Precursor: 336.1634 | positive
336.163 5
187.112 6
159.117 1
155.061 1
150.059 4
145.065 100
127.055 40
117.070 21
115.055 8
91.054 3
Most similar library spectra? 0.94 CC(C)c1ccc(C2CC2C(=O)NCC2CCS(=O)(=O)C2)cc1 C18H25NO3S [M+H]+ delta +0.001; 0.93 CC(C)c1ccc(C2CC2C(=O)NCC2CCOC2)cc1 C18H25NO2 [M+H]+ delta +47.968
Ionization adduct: [M+H]+
Formula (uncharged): C18H25NO3S
Precursor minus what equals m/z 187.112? C5H11NO2S
DBE: 7
Translate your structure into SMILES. c1cc(C2CC2C(=O)N2CCCS(=O)(=O)CC2)ccc1C(C)C
Instrument: Bruker timsTOF Pro 2
Which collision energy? 20/40/60 eV combined
CCS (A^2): 182.5
